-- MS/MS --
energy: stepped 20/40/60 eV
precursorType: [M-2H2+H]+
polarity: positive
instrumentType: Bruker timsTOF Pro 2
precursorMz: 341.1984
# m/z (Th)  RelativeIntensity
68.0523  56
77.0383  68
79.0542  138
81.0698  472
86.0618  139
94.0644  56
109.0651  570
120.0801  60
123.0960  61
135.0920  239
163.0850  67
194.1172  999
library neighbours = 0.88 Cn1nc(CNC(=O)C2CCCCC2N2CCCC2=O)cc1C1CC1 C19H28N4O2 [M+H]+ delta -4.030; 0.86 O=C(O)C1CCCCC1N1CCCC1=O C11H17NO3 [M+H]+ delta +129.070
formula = C19H28N4O2
fragments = 194.1172 C11H16NO2+; 109.0651 C7H9O+; 81.0698 C6H9+
smiles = Cn1nc(C2CC2)cc1CNC(=O)C1CCCCC1N1CCCC1=O
